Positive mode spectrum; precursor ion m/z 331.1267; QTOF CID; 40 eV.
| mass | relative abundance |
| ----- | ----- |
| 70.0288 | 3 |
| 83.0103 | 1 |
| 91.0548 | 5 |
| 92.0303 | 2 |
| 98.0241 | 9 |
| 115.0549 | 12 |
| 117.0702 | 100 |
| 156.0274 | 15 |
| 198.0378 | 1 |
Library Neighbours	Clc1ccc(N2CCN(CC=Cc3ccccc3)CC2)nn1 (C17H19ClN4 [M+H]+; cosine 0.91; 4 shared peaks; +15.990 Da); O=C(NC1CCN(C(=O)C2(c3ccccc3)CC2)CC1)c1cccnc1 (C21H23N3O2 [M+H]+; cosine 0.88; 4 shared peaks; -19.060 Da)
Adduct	[M+H]+
Candidate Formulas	C15H17F3N2O3 (+0.9 ppm), C13H16F6N2O (+8.3 ppm), C11H22O11 (+9.7 ppm), C14H19FN2O6 (-10.0 ppm); 66 CHNOPSFCl formulas within 10 ppm
Formula	C15H17F3N2O3
Smiles	c12ccccc1C(NC(=O)CCNC(=O)OCC(F)(F)F)CC2
